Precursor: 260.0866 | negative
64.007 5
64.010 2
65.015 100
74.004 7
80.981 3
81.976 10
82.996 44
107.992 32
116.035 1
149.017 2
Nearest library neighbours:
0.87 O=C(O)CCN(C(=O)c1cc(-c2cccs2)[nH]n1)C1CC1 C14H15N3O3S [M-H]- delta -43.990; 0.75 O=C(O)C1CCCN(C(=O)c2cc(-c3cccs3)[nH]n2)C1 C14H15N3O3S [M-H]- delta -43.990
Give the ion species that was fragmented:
[M-H]-
What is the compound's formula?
C13H15N3OS
State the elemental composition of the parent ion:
C13H14N3OS-
Top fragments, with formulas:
82.996 C4H3S-, 65.015 C3HN2-, 64.007 C3N2-
Functional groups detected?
amide; thiophene; pyrazole
Structure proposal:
N(C(=O)c1cc(-c2cccs2)n[nH]1)C(C)C1CC1
Instrument:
Bruker timsTOF Pro 2
CE:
60 eV
CCS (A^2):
167.2
